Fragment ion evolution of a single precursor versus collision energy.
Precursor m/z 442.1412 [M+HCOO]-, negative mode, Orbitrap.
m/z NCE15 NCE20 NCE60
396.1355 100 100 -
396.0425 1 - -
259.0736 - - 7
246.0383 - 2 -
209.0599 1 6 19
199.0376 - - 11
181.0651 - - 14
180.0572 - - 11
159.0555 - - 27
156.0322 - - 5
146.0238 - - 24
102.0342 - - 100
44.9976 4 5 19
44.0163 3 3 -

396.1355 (C24H18N3O3-) is most intense at low collision energy but is overtaken by 102.0342 (C7H4N-) at high collision energy.
{"fragments": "396.1355 C24H18N3O3-, 209.0599 C14H9O2-, 181.0651 C13H9O-, 159.0555 C9H7N2O-, 146.0238 C8H4NO2-, 102.0342 C7H4N-", "formula": "C24H19N3O3", "smiles": "Cn1nc(CNC(=O)c2ccccc2C(=O)c2ccccc2)c2ccccc2c1=O"}
